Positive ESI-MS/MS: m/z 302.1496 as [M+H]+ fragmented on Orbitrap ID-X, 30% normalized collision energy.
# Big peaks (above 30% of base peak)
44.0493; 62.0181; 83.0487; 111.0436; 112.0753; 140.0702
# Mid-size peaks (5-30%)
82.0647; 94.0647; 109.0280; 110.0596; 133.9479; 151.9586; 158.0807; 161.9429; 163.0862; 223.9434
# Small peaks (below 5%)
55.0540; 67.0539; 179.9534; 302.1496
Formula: C16H19N3O3
Fragments: 163.0862 C9H11N2O+, 112.0753 C6H10NO+, 110.0596 C6H8NO+, 94.0647 C6H8N+, 83.0487 C5H7O+, 82.0647 C5H8N+, 55.0540 C4H7+, 44.0493 C2H6N+
Rdbe: 9
Smiles: CCOc1ccc(-c2noc(C34CNCC3COC4)n2)cc1
